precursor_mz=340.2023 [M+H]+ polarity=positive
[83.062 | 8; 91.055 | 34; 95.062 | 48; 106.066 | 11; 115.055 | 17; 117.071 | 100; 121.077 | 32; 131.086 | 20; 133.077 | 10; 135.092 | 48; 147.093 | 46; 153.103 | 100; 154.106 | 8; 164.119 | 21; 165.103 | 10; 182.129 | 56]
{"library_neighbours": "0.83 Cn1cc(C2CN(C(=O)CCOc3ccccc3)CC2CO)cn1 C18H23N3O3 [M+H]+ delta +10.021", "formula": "C20H25N3O2", "precursor_ion": "C20H26N3O2+", "smiles": "Cn1cc(C2CN(C(=O)CCC=Cc3ccccc3)CC2CO)cn1", "instrument": "Bruker timsTOF Pro 2", "collision_energy": "40 eV", "ccs": "192.2"}
